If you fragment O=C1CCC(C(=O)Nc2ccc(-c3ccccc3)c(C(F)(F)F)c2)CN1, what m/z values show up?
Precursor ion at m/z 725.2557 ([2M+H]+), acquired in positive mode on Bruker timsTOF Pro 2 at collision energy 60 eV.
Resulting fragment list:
ms2 <- data.frame(mz_array = c(70.066, 98.060, 126.055, 238.084, 306.110, 334.105, 346.105),
  intensity_array = c(0.09, 1.00, 0.46, 0.05, 0.03, 0.29, 0.05))
